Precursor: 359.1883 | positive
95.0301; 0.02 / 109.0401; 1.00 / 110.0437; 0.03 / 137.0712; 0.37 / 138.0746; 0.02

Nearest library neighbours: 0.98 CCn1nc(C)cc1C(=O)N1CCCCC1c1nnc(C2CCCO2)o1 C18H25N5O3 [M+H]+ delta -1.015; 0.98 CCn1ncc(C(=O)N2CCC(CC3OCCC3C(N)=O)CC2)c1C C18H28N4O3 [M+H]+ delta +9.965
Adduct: [M+H]+
Monoisotopic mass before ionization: 358.1805
What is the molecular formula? C19H23FN4O2
Structural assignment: C1CN(C(=O)c2ccc(F)cc2)CCN(C(=O)c2cnn(CC)c2C)C1
Which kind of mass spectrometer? Bruker timsTOF Pro 2
CE: 60 eV
Collision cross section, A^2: 180.3
